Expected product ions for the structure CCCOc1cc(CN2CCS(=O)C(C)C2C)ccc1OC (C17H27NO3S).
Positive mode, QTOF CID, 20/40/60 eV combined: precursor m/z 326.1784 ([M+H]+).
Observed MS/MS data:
+++ >30%:
137.060	179.107
++ 5-30%:
94.041	122.037
